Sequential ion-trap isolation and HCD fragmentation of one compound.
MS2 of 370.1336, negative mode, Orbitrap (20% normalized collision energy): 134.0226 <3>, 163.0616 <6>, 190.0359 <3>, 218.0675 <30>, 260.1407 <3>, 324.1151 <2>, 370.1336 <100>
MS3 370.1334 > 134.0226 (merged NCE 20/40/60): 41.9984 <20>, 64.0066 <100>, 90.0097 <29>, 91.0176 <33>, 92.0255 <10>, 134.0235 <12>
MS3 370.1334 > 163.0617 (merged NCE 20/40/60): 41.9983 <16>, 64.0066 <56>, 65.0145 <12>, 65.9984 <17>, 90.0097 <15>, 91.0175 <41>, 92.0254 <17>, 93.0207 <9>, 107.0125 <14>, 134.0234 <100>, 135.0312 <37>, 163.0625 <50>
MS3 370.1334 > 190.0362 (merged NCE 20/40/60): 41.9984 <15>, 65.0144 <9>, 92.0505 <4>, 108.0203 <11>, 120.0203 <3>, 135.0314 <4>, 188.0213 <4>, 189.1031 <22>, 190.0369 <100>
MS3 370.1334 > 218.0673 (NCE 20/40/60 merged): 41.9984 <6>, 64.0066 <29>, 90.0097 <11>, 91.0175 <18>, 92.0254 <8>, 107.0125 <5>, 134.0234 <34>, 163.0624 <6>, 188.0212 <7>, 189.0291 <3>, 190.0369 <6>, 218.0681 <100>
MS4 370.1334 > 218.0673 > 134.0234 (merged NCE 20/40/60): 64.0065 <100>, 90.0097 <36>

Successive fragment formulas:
C18H20N5O2S- -(C13H18NOS)-> C5H2N4O-
C18H20N5O2S- -(C11H13NOS)-> C7H7N4O-
C18H20N5O2S- -(C11H16S)-> C7H4N5O2-
C18H20N5O2S- -(C9H12S)-> C9H8N5O2- -(C4H6NO)-> C5H2N4O-
Which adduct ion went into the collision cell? [M-H]-. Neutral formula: C18H21N5O2S. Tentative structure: CCOc1nccn2c(CNC(=O)C3(c4cccs4)CCCC3)nnc12.
